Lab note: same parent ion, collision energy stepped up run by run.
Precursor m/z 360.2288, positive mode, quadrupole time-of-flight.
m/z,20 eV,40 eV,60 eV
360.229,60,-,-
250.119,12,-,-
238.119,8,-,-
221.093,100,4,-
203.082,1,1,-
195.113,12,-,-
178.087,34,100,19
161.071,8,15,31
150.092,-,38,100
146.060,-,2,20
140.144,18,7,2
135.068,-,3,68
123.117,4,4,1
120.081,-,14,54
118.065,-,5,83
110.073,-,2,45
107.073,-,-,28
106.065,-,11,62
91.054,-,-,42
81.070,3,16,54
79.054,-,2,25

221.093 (C11H13N2O3+) dominates at low energy and 150.092 (C9H12NO+) at high energy.
ADDUCT: [M+H]+
FRAGMENTS: 250.119 C12H16N3O3+; 221.093 C11H13N2O3+; 195.113 C10H15N2O2+; 178.087 C10H12NO2+; 161.071 C9H9N2O+; 150.092 C9H12NO+; 146.060 C9H8NO+; 140.144 C9H18N+
FORMULA: C20H29N3O3
SMILES: N1(C(=O)NCc2cccc(NC(=O)COC)c2)CC2CCCCCCC21
